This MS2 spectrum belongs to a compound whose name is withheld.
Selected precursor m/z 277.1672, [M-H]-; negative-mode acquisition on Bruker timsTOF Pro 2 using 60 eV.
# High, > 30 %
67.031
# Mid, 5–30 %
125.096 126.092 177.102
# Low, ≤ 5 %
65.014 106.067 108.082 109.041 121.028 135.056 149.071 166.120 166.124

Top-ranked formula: C14H22N4O2
Elucidated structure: CC(Cn1cccn1)(NC(=O)C1CCCCC1)C(N)=O
Identified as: 2-(cyclohexylformamido)-2-methyl-3-(1H-pyrazol-1-yl)propanamide
